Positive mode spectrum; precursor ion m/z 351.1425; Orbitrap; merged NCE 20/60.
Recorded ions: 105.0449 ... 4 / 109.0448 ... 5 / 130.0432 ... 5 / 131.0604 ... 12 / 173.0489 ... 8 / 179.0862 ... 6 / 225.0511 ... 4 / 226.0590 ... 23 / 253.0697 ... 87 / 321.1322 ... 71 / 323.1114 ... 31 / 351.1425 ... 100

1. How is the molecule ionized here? [M+H]+
2. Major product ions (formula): 323.1114 C15H14F3N4O+, 321.1322 C16H16F3N4+, 253.0697 C11H8F3N4+
3. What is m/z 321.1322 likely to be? C16H16F3N4+
4. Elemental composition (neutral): C17H17F3N4O
5. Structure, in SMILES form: FC(F)(F)c1cc(N2CCC3(CCO3)CC2)nc(-c2ccncc2)n1
